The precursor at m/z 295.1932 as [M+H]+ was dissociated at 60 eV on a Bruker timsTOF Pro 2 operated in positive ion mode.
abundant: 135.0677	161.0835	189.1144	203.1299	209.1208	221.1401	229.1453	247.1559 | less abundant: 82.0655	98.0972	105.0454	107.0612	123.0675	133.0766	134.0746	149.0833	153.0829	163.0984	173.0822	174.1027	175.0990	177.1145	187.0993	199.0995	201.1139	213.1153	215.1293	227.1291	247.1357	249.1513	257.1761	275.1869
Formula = C15H23FN4O
Smiles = CC(O)C1CCN(c2cc(N3CCCC(F)C3)ncn2)C1
